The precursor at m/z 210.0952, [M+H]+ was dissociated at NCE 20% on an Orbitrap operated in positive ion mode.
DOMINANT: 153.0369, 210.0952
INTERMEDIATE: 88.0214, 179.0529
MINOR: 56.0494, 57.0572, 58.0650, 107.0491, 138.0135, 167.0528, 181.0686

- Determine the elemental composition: C11H15NOS
- Any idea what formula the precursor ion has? C11H16NOS+
- Main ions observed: 179.0529 C10H11OS+; 153.0369 C8H9OS+; 88.0214 C3H6NS+
- What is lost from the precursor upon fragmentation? CH5N (methylamine) to 179.0529
- Based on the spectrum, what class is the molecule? Organoheterocyclic compounds > Benzothiazepines
- Top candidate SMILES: COc1ccc2c(c1)CN(C)CCS2
